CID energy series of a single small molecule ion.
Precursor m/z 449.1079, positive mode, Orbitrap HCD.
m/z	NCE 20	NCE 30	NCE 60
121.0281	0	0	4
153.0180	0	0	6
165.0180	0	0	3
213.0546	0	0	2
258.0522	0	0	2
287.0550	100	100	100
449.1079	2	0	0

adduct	[M+H]+
formula	C21H20O11
class	Flavonoid glycosides
np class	Shikimates and Phenylpropanoids / Flavonoids / Flavonols
smiles	O=c1c(O)c(-c2ccc(O)cc2)oc2cc(OC3OC(CO)C(O)C(O)C3O)cc(O)c12
